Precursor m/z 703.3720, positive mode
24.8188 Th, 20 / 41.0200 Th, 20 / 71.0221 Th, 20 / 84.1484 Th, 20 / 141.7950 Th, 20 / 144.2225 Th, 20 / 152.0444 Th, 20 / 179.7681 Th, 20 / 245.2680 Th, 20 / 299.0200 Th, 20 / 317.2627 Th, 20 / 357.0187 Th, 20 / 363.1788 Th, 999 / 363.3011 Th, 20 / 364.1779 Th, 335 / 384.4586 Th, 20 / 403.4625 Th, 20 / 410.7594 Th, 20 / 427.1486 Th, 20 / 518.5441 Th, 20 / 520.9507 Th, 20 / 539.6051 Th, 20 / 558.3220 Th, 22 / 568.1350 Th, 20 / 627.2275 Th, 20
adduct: [2M+Na]+
formula: C19H24N4O2
smiles: COc1ccc2c(c1)CN(C1CCCN(c3cnn(C)c3)C1=O)CC2
instrument: Bruker timsTOF Pro 2
collision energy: 40 eV
ccs: 254.5
